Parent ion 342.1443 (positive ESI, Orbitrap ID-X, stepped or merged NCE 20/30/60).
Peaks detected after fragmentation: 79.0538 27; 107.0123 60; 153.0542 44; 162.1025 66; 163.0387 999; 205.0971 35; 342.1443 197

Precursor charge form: [M+H]+
Neutral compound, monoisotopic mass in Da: 341.1376
Give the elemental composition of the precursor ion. C18H20N3O4+
Which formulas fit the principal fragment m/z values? 163.0387 C9H7O3+; 162.1025 C9H12N3+; 107.0123 C6H3O2+
State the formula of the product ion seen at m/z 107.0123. C6H3O2+
Proposed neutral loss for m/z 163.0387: C9H13N3O
Q: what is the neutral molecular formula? C18H19N3O4
Total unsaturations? 11
Can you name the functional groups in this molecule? amide; benzene ring; pyridine
Molecular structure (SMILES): n1cc(C(=O)NCCNC(=O)c2ccc3c(c2)OCCO3)ccc1C
So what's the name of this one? N-{2-[(2,3-dihydro-1,4-benzodioxin-6-ylcarbonyl)amino]ethyl}-6-methylpyridine-3-carboxamide
